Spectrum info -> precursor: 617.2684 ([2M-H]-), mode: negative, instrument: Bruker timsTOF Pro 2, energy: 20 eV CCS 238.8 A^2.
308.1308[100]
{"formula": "C16H20FNO4", "fragments": "308.1308 C16H19FNO4-", "rdbe": "7"}
